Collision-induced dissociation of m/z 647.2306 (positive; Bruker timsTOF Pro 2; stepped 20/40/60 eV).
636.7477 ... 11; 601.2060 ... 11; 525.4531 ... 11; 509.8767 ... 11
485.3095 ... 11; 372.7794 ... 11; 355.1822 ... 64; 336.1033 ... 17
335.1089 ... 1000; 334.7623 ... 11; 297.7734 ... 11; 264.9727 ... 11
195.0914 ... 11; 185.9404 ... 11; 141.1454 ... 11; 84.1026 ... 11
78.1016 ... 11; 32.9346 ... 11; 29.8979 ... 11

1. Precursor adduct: [2M+Na]+
2. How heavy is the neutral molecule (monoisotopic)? 312.1198
3. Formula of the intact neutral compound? C14H15F3N4O
4. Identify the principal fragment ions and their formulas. 335.1089 C14H15F3N4NaO+
